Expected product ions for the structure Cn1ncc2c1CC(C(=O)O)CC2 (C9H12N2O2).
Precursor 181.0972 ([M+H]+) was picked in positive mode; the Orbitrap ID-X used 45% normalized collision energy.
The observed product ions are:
* (42.034 4)
* (67.054 7)
* (68.049 3)
* (91.054 3)
* (93.057 5)
* (94.065 30)
* (95.049 6)
* (95.060 15)
* (95.072 2)
* (108.081 9)
* (109.076 2)
* (118.065 4)
* (120.068 6)
* (133.076 3)
* (135.092 100)
* (181.097 13)
